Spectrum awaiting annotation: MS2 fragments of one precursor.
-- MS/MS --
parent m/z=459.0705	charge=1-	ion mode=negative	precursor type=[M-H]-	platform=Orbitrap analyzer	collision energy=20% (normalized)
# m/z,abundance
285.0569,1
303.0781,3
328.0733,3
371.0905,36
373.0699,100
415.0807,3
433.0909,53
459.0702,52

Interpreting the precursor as [M-H]- gives M = 459.0705 + 1.0073, i.e. 460.0778 Da.
Even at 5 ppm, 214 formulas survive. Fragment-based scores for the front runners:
C10H14F6N6O8 +0.1 ppm, 72%
C14H24Cl2FN6O2PS -0.5 ppm, 74%
C20H25ClO6S2 -0.7 ppm, 74%
C20H16F4O8 -0.8 ppm, 74%
C25H16O9 -3.6 ppm, 71%
Tie-break: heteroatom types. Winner C25H16O9 (-3.6 ppm, RDBE 18); runner-up C20H16F4O8 needs more element kinds.
Taking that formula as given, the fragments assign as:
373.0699 C22H13O6-, loss of C3H2O3
371.0905 C23H15O5-, loss of C2O4
Compound: 5-Carboxyfluorescein diacetate. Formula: C25H16O9. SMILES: c1cc2c(cc1OC(C)=O)Oc1cc(OC(C)=O)ccc1C21OC(=O)c2cc(C(=O)O)ccc21.
